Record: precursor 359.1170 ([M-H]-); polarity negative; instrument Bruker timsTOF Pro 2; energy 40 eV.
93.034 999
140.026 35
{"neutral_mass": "360.1241", "candidate_formulas": "C16H24O7S (0.0 ppm), C19H21ClN2O3 (+0.6 ppm), C9H22ClFN8O2S (-4.5 ppm), C12H24O12 (-6.9 ppm); 97 CHNOPSFCl formulas within 10 ppm", "formula": "C19H21ClN2O3", "fragments": "140.026 C7H7ClN-, 93.034 C6H5O-", "groups": "carboxylic acid; tertiary amine; aniline nitrogen; benzene ring; piperazine; aryl chloride", "smiles": "O=C(O)c1ccccc1OCCN1CCN(c2ccc(Cl)cc2)CC1"}
